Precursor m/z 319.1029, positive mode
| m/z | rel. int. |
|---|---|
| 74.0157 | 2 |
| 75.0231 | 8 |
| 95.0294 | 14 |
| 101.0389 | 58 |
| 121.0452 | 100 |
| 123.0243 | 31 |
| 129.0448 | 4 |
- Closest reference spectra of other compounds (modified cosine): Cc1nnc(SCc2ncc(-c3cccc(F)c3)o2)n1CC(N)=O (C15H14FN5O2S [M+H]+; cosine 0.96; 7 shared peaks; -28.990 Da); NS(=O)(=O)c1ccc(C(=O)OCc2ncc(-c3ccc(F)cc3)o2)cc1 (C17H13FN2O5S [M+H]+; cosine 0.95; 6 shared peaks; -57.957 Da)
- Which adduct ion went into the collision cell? [M+H]+
- Formula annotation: C15H15FN4OS
- What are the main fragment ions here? 95.0294 C6H4F+, 75.0231 C6H3+
- Anyone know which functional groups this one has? thioether; benzene ring; aryl fluoride
- Propose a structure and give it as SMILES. CCCc1nnc(SCc2ncc(-c3ccc(F)cc3)o2)[nH]1
- Which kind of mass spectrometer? Bruker timsTOF Pro 2
- Which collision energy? 60 eV
- Collision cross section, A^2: 177.3
